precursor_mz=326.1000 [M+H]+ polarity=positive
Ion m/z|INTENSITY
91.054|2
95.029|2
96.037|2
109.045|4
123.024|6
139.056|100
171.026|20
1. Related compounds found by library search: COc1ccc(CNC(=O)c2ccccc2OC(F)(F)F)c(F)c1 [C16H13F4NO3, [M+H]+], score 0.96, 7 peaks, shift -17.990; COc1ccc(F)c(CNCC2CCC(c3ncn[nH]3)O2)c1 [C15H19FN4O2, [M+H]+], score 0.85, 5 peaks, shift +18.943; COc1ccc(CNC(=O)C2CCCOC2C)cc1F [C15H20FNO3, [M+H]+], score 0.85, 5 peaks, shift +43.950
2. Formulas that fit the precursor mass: C16H14F3NO3 (+0.4 ppm), C14H11N7O3 (+1.2 ppm), C8H15F4N3O6 (+9.3 ppm); 62 CHNOPSFCl formulas within 10 ppm
3. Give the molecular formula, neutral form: C16H14F3NO3
4. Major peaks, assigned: 171.026 C8H5F2O2+, 139.056 C8H8FO+, 123.024 C7H4FO+, 109.045 C7H6F+
5. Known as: 2-(difluoromethoxy)-N-[(2-fluoro-4-methoxyphenyl)methyl]benzamide
6. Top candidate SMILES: COc1ccc(CNC(=O)c2ccccc2OC(F)F)c(F)c1
7. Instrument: Bruker timsTOF Pro 2
8. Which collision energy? 40 eV
9. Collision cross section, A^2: 243.6
